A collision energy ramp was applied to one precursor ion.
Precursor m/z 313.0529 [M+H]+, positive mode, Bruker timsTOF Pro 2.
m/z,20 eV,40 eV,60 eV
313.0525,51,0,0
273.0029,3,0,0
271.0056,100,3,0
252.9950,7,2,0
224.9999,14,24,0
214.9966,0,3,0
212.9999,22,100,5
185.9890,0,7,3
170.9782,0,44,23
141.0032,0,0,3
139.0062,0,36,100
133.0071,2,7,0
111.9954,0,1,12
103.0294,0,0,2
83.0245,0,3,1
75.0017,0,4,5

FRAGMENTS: 271.0056 C9H8ClN4O2S+; 224.9999 C8H6ClN4S+; 212.9999 C7H6ClN4S+; 111.9954 C5H3ClN+
FORMULA: C12H13ClN4O2S
SMILES: CC(C)OCC(=O)Nc1nc(-c2ncccc2Cl)ns1
